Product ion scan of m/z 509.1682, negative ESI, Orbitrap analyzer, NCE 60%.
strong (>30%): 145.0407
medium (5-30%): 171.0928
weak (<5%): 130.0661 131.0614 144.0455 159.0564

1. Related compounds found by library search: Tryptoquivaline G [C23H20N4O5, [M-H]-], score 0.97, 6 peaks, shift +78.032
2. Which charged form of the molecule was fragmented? [M+HCOO]-
3. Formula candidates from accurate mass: C24H24N4O6 (+0.9 ppm), C19H30ClF5N2OS (+2.7 ppm), C26H29N2O2PS (+2.7 ppm), C19H25ClN8O4 (+2.7 ppm), C18H25F4N6O2P (-2.7 ppm); 138 CHNOPSFCl formulas within 5 ppm
4. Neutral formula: C24H24N4O6
5. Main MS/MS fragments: 171.0928 C11H11N2-, 159.0564 C9H7N2O-, 145.0407 C8H5N2O-, 131.0614 C8H7N2-
6. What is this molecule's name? Tryptoquivaline R
7. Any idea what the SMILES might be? c12ccccc1N1C(=O)C(C)(C)N(O)C1C2(O)CC(C(=O)OC)n1cnc2ccccc2c1=O
